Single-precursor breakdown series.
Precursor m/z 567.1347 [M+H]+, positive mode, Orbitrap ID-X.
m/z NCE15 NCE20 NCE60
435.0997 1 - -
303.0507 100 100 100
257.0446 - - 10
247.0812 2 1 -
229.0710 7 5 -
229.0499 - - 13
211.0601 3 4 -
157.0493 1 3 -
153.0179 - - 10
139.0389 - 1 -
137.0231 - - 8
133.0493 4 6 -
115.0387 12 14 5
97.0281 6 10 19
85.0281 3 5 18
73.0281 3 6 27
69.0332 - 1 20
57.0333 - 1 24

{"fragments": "303.0507 C15H11O7+; 115.0387 C5H7O3+; 97.0281 C5H5O2+; 85.0281 C4H5O2+; 73.0281 C3H5O2+; 69.0332 C4H5O+; 57.0333 C3H5O+", "formula": "C25H26O15", "class": "Flavonoids / Flavonoid glycosides", "np_class": "Shikimates and Phenylpropanoids; Flavonoids", "smiles": "O1C(CO)C(O)C(OC2OCC(O)C(O)C2O)C1Oc1c(-c2ccc(O)c(O)c2)oc2cc(O)cc(O)c2c1=O", "name": "Quercetin 3-xylosyl-(1->2)-alpha-L-arabinofuranoside"}
